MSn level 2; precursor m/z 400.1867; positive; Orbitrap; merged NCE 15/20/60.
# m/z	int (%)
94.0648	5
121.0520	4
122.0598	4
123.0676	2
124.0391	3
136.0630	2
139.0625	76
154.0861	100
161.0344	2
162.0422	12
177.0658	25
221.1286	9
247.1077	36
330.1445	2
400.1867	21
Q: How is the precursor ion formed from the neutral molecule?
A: [M+H]+
Q: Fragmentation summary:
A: 247.1077 C13H15N2O3+; 177.0658 C9H9N2O2+; 162.0422 C8H6N2O2+; 154.0861 C8H12NO2+; 139.0625 C7H9NO2+
Q: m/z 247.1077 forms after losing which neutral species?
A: C8H11NO2
Q: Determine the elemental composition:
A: C21H25N3O5
Q: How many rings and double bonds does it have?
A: 11
Q: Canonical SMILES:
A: COc1cccc(NC(=O)Nc2ccc3c(c2)N(C)C(=O)C(C)(C)CO3)c1OC
